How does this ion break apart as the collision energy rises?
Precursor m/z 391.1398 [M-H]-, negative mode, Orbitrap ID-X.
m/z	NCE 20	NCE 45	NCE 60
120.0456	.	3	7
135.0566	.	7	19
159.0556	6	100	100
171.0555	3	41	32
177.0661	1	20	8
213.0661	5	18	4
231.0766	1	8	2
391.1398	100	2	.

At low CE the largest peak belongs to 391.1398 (C21H19N4O4-); by high CE, 159.0556 (C9H7N2O-) is largest.
Fragment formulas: 213.0661 C12H9N2O2-; 177.0661 C9H9N2O2-; 171.0555 C10H7N2O-; 159.0556 C9H7N2O-; 135.0566 C7H7N2O-
Formula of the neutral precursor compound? C21H20N4O4
Proposed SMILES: c12cc(NC(=O)CCCc3nc(=O)c4ccccc4[nH]3)ccc1N(C)C(=O)CO2
